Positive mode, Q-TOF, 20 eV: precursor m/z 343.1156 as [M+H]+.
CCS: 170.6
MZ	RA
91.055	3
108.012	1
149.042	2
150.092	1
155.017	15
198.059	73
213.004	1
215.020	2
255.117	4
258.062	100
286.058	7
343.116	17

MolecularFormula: C15H22N2O3S2
Annotated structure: CC(SCc1cccc(S(=O)(=O)N(C)C)c1)C(=O)NC1CC1
